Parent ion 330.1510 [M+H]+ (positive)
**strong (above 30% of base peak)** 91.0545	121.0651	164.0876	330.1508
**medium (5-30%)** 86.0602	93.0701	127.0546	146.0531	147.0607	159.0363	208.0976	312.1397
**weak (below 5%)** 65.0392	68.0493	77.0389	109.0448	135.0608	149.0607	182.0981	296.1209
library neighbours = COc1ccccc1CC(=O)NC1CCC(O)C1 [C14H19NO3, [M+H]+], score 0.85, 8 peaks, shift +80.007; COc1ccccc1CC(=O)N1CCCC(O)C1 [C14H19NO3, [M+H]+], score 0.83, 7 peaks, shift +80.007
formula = C19H20FNO3
precursor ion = C19H21FNO3+
fragments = 312.1397 C19H19FNO2+; 164.0876 C10H11FN+; 147.0607 C10H8F+; 146.0531 C10H7F+; 127.0546 C10H7+; 121.0651 C8H9O+; 93.0701 C7H9+; 91.0545 C7H7+
diagnostic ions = 91.0545 = benzyl/tropylium
groups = amide; alcohol; methoxy; benzene ring; pyrrolidine; aryl fluoride
smiles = COc1ccccc1CC(=O)N1CC(O)CC1c1ccc(F)cc1
instrument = Bruker timsTOF Pro 2
collision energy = 20/40/60 eV combined
ccs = 173.9
